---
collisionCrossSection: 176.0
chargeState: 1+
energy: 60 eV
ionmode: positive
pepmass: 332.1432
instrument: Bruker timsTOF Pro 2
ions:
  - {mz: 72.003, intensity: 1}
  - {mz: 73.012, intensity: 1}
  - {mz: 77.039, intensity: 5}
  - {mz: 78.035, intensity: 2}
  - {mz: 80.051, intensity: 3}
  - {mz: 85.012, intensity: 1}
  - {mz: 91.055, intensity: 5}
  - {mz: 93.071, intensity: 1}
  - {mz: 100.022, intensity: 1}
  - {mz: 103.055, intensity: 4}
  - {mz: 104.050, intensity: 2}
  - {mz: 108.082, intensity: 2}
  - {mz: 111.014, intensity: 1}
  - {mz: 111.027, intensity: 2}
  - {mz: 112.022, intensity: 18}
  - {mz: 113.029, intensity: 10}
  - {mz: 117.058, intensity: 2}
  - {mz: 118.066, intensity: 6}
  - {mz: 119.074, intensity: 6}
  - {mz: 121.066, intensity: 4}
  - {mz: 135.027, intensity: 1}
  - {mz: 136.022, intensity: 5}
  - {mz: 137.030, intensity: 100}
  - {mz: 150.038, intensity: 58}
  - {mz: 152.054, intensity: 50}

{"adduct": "[M+H]+", "neutral_mass": "331.1354", "fragments": "152.054 C8H10NS+, 150.038 C8H8NS+, 137.030 C7H7NS+, 113.029 C5H7NS+, 112.022 C5H6NS+", "formula": "C17H21N3O2S", "rdbe": "9", "groups": "phenol, urea, benzene ring, thiazole", "smiles": "c1c(O)cccc1C(C)NC(=O)NC(c1nc(C)cs1)C1CC1", "name": "3-[cyclopropyl(4-methyl-1,3-thiazol-2-yl)methyl]-1-[(1S)-1-(3-hydroxyphenyl)ethyl]urea"}
